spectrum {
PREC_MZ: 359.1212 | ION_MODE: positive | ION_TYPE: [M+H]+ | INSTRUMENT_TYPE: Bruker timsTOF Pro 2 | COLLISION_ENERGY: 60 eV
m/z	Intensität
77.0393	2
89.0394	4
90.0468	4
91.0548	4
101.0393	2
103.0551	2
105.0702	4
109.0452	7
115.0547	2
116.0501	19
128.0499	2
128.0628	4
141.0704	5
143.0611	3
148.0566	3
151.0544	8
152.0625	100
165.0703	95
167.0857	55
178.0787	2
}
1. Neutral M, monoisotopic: 358.1129
2. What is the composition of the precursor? C19H17F2N2O3+
3. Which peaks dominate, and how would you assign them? 167.0857 C13H11+, 165.0703 C13H9+, 91.0548 C7H7+
4. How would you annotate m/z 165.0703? C13H9+
5. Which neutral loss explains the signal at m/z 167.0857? C6H6F2N2O3
6. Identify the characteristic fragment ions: 91.0548 = benzyl/tropylium
7. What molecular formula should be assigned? C19H16F2N2O3
8. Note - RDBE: 12
9. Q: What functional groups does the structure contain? amide, benzene ring
10. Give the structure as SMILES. Cc1onc(OC(F)F)c1NC(=O)C(c1ccccc1)c1ccccc1
